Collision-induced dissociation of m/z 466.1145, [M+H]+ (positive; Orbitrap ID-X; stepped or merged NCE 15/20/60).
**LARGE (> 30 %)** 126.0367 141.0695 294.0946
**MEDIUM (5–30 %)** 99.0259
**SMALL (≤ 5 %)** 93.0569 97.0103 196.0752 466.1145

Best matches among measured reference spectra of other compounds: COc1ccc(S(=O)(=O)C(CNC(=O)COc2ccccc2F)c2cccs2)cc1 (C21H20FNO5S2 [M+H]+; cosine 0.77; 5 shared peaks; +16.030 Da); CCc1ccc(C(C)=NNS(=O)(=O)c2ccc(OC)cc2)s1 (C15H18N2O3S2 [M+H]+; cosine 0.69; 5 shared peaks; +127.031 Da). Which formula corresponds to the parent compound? C25H23NO4S2. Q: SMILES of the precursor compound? COc1ccc(S(=O)(=O)C(CNC(=O)Cc2cccc3ccccc23)c2cccs2)cc1.
